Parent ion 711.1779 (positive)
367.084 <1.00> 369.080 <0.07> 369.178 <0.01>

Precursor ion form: [2M+Na]+. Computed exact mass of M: 344.0939. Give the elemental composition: C15H18ClFN2O4. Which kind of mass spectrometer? Bruker timsTOF Pro 2. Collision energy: 20 eV. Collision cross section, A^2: 253.6.
